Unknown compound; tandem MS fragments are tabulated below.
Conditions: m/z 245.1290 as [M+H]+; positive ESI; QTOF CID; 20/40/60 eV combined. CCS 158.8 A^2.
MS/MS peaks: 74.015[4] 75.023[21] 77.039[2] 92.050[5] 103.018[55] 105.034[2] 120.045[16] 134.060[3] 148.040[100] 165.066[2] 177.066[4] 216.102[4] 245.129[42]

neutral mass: 244.1212
precursor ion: C14H17N2O2+
fragments: 148.040 C8H6NO2+; 120.045 C7H6NO+; 103.018 C7H3O+; 92.050 C6H6N+; 75.023 C6H3+
diagnostic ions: 105.034 = benzoyl, 77.039 = phenyl
formula: C14H16N2O2
groups: amide, benzene ring
smiles: C=C1CCN(C(=O)c2ccc(C(N)=O)cc2)CC1
